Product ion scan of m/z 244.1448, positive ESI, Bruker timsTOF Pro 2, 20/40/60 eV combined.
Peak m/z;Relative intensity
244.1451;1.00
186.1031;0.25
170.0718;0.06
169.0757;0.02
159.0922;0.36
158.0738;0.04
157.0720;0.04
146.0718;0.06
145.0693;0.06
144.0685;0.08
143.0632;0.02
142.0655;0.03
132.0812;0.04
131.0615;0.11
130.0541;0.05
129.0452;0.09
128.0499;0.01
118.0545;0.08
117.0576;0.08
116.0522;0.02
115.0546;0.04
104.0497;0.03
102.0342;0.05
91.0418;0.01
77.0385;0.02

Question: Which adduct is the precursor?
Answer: [M+H]+
Question: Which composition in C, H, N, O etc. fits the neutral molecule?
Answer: C14H17N3O
Question: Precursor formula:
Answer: C14H18N3O+
Question: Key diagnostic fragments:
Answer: 77.0385 = phenyl
Question: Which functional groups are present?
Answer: benzene ring, morpholine, pyrimidine
Question: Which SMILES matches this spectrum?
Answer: CC1CN(c2ncnc3ccccc23)C(C)CO1
